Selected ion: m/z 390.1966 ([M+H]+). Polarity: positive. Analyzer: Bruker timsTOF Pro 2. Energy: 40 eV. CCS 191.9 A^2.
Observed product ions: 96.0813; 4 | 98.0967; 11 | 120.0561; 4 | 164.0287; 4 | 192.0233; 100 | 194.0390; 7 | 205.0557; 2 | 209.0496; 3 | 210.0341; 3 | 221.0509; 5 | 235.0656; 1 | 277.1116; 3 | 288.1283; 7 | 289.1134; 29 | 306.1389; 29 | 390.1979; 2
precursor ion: C19H28N5O2S+
formula: C19H27N5O2S
rdbe: 9
smiles: Cn1cc(-c2nc(C(=O)N3CCCC(CNC(=O)C(C)(C)C)C3)cs2)cn1
